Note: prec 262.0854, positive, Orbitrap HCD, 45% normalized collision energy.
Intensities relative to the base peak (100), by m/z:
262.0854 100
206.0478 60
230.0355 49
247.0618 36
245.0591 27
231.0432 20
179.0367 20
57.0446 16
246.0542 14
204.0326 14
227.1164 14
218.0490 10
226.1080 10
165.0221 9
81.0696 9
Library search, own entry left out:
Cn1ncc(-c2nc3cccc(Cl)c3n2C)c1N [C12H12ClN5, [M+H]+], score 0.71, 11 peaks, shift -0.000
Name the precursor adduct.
[M+H]+
Formula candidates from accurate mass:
C12H12ClN5 (0.0 ppm), C7H17F2N3OS2 (0.0 ppm), C12H11F4NO (+1.7 ppm), C7H9F2N7O2 (-1.7 ppm), C9H13ClFN5O (-4.4 ppm); 14 CHNOPSFCl formulas within 5 ppm
Assigned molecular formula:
C12H12ClN5
Which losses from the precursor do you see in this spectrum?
CH3 (a methyl radical) to 247.0618; H3N (ammonia) to 245.0591; Cl (a chlorine radical) to 227.1164; ClH (hydrogen chloride) to 226.1080
Calculate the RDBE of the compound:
9
Inferred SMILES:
Cn1ncc(-c2nc3cc(Cl)ccc3n2C)c1N
